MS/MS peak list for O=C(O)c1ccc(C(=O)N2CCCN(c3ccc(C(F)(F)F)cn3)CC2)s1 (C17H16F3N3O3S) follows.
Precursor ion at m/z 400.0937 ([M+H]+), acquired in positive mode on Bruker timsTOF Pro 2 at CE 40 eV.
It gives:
110.9904|9% C5H3OS+
154.9803|100% C6H3O3S+
203.0801|5% C9H10F3N2+
212.0379|6% C9H10NO3S+
246.1206|3% C11H15F3N3+
380.0869|3% C17H16F2N3O3S+
Ion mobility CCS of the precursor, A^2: 181.9
